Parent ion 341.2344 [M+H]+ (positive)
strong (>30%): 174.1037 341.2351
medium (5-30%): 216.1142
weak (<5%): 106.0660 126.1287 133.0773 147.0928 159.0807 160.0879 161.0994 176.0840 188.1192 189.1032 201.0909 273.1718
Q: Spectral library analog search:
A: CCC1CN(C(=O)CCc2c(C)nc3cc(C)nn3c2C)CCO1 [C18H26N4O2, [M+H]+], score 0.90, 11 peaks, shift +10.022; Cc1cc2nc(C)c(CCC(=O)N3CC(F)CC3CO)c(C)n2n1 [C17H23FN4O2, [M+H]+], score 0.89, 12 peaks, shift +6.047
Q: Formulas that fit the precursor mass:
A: C20H28N4O (+2.4 ppm), C19H33ClN2O (-3.0 ppm), C19H32O5 (+6.3 ppm), C14H33ClN4O3 (+8.8 ppm); 20 CHNOPSFCl formulas within 10 ppm
Q: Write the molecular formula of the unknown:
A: C20H28N4O
Q: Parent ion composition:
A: C20H29N4O+
Q: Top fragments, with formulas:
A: 216.1142 C12H14N3O+; 174.1037 C10H12N3+; 126.1287 C8H16N+
Q: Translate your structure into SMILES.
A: Cc1cc2nc(C)c(CCC(=O)N(C3CCCC3)C3CC3)c(C)n2n1
Q: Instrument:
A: Bruker timsTOF Pro 2
Q: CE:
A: stepped 20/40/60 eV
Q: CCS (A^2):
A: 187.0
